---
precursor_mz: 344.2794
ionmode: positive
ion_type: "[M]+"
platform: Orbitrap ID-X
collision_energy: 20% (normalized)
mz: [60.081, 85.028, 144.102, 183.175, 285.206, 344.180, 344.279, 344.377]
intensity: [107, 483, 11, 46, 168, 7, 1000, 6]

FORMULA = C19H38NO4+
NEUTRAL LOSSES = C3H9N (trimethylamine) to 285.206
NP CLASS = Fatty acids / Fatty esters / Fatty acyl carnitines
NAME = Lauroylcarnitine
SMILES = CCCCCCCCCCCC(=O)OC(CC(=O)O)C[N+](C)(C)C
